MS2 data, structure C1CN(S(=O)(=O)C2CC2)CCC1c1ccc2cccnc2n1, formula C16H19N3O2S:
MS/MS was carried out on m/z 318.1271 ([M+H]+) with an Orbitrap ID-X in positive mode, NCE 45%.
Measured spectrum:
ion 171.0919: 100 C11H11N2+, ion 157.0761: 48 C10H9N2+, ion 182.0840: 41 C12H10N2+, ion 318.1272: 25 C16H20N3O2S+, ion 170.0840: 15 C11H10N2+, ion 131.0604: 13 C8H7N2+, ion 212.1184: 12 C13H14N3+, ion 197.1075: 11 C13H13N2+
